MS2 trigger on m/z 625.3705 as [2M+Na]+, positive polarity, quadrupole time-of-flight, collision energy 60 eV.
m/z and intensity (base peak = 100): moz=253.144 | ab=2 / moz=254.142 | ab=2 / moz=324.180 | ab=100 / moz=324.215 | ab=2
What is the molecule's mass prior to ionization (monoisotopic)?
301.1903
Major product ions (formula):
324.180 C16H23N5NaO+
Fragment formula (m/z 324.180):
C16H23N5NaO+
What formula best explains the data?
C16H23N5O
Rings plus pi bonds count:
8
Functional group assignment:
tertiary amine; piperidine; pyrimidine
Predicted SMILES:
CCc1nnc(C2CCCN(Cc3ncc(C)cn3)C2C)o1
